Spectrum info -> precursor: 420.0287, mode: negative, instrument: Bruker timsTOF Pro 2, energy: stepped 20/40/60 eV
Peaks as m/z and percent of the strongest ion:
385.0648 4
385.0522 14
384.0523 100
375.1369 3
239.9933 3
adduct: [M+Cl]-
formula: C16H17Cl2N3O4
neutral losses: ClH (hydrogen chloride) to 384.0523
groups: amide; methoxy; benzene ring; aryl chloride
smiles: n1c(COC)noc1C1(NC(=O)c2ccc(Cl)cc2Cl)CCOCC1
name: 2,4-dichloro-N-{4-[3-(methoxymethyl)-1,2,4-oxadiazol-5-yl]oxan-4-yl}benzamide
